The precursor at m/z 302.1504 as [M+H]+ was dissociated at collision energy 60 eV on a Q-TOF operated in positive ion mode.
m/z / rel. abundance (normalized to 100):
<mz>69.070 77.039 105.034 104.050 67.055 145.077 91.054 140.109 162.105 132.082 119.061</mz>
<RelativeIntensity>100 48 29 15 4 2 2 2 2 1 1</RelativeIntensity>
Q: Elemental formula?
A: C16H19N3O3
Q: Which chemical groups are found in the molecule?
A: amide; benzene ring
Q: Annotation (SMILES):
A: O=C(NCCOc1nnc(-c2ccccc2)o1)C1CCCC1
